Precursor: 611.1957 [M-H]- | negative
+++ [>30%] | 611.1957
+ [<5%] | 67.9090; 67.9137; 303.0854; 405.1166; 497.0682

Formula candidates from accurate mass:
C20H40Cl2F6N6S2 (-1.2 ppm), C28H41ClF3O5PS (-3.8 ppm), C28H36O15 (-4.0 ppm); 419 CHNOPSFCl formulas within 5 ppm
Elemental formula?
C28H36O15
Precursor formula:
C28H35O15-
Annotated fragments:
303.0854 C16H15O6-
Biosynthetic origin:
Shikimates and Phenylpropanoids; Flavonoids
What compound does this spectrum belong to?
neohesperidin dihydrochalcone
Give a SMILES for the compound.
O(C1OC(C)C(O)C(O)C1O)C1C(Oc2cc(O)c(C(=O)CCc3ccc(OC)c(O)c3)c(O)c2)OC(CO)C(O)C1O
Which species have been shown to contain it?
Vicia faba, Citrus reticulata, Citrus deliciosa
Instrument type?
Orbitrap ID-X
Energy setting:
NCE 20
